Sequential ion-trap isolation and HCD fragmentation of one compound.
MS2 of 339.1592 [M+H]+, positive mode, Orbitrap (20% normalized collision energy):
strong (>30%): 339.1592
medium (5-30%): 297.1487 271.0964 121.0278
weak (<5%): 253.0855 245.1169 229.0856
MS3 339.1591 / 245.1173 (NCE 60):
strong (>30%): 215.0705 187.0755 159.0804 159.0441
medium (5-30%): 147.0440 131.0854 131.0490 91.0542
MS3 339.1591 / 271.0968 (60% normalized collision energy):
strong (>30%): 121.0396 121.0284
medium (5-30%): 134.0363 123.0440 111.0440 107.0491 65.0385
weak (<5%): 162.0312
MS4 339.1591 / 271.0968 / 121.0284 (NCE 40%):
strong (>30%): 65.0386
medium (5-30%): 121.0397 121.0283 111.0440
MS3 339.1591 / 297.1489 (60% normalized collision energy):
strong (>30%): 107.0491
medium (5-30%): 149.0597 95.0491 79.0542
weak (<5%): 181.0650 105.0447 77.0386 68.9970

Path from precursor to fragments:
C21H23O4+, minus C5H8 gives C16H15O4+, minus C9H10O2 gives C7H5O2+
C21H23O4+, minus C2H2O gives C19H21O3+
Formula	C21H22O4
Smiles	C=CC(C)(C)c1cc(C=CC(=O)c2ccc(OC)cc2)c(O)cc1O
